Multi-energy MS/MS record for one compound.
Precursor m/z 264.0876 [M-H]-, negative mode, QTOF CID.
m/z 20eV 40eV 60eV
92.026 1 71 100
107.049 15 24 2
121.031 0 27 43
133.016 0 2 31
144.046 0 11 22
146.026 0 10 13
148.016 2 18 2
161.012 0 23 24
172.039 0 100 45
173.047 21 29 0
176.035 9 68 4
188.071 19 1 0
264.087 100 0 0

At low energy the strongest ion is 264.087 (C13H14NO5-), but at high energy 92.026 (C6H4O-) outgrows it.
Formula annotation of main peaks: 188.071 C11H10NO2-; 176.035 C9H6NO3-; 172.039 C10H6NO2-; 148.016 C8H4O3-; 146.026 C8H4NO2-; 144.046 C9H6NO-; 121.031 C7H5O2-; 107.049 C7H7O-
Candidate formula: C13H15NO5
Known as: 1-(2,4-dimethoxybenzamido)cyclopropane-1-carboxylic acid
Structure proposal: COc1ccc(C(=O)NC2(C(=O)O)CC2)c(OC)c1
